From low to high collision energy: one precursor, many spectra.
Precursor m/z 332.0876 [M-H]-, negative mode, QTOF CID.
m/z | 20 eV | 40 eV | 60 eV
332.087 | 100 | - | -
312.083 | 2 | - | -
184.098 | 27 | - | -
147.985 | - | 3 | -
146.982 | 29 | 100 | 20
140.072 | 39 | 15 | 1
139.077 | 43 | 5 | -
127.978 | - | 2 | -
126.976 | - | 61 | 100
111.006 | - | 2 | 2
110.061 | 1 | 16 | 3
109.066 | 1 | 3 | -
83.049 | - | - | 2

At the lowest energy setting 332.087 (C15H17ClF2NO3-) is the base peak; at the highest, 126.976 (C6HClF-) is.
Q: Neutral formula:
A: C15H18ClF2NO3
Q: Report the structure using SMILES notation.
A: O=C(NC(CCO)C1CCOCC1)c1cc(F)c(Cl)cc1F
